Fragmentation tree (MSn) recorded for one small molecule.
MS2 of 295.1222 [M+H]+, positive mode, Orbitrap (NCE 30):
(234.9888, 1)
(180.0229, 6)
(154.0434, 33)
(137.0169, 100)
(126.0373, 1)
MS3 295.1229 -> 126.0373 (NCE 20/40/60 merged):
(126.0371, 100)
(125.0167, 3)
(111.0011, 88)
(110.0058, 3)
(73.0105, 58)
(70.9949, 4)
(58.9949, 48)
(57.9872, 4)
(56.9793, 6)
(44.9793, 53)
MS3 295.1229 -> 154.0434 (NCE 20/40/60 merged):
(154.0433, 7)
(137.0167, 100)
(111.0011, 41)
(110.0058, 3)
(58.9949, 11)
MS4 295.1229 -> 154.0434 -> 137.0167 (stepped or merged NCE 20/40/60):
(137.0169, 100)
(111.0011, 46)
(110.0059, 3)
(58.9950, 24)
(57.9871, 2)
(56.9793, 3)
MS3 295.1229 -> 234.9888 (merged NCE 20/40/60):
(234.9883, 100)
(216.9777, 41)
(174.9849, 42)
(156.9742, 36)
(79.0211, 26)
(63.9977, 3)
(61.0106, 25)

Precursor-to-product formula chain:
C13H19N4O2S+ -(C7H11NO2)-> C6H8N3S+ -(H3N)-> C6H5N2S+
FORMULA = C13H18N4O2S
SMILES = O=C(NCc1cn2ccsc2n1)NC1CCC(O)CC1
